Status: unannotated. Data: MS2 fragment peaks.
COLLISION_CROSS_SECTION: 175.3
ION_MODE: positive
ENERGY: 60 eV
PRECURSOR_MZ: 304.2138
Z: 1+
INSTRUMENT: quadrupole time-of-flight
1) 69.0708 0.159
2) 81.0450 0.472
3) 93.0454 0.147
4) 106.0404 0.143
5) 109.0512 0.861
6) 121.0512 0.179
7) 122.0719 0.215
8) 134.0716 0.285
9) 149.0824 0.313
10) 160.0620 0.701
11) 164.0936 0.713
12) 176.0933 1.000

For [M+H]+ the neutral molecule weighs 304.2138 - 1.0073 = 303.2065.
With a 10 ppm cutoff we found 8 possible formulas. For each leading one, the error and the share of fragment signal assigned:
C13H26FN5O2 -1.7 ppm, 19%
C16H25N5O +2.0 ppm, 100%
C14H30N3O2P -3.4 ppm, 85%
C15H30ClN3O -4.0 ppm, 76%
C15H29NO5 +6.4 ppm, 76%
Selected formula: C16H25N5O (error +2.0 ppm, RDBE 7).
Taking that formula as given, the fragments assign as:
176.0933 C8H10N5+, loss of C8H16O
164.0936 C7H10N5+, loss of C9H16O
160.0620 C7H6N5+, loss of C9H20O
149.0824 C7H9N4+, loss of C9H17NO
69.0708 C5H9+, loss of C11H17N5O
Substructures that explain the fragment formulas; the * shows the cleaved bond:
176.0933 *CNc1c(C)c(C)nc2ncnn12
164.0936 *Nc1c(C)c(C)nc2ncnn12
160.0620 *Nc1c(C)c(C)nc2ncnn12
149.0824 *c1c(C)c(C)nc2ncnn12
The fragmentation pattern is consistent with Cc1nc2ncnn2c(NCC2CCOC2C(C)(C)C)c1C, formula C16H25N5O.
